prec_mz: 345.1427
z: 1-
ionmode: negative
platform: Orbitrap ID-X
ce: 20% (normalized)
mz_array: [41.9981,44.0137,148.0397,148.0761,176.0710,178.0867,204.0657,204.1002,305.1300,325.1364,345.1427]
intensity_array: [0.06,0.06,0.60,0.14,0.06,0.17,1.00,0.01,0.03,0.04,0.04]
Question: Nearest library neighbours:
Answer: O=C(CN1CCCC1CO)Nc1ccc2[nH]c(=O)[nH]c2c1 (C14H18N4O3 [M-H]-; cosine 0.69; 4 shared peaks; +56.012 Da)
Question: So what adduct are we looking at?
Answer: [M-H]-
Question: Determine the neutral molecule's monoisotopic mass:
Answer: 346.1504
Question: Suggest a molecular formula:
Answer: C16H21F3N2O3
Question: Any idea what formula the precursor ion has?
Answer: C16H20F3N2O3-
Question: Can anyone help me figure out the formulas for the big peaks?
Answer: 325.1364 C16H19F2N2O3-; 204.0657 C11H10NO3-; 178.0867 C10H12NO2-; 176.0710 C10H10NO2-; 148.0761 C9H10NO-; 148.0397 C8H6NO2-; 44.0137 CH2NO-; 41.9981 CNO-
Question: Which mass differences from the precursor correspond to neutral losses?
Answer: FH (hydrogen fluoride) to 325.1364
Question: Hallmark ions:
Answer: 41.9981 = cyanate
Question: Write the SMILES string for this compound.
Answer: CC(C)C(NC(=O)NC1c2ccccc2OCC1CO)C(F)(F)F
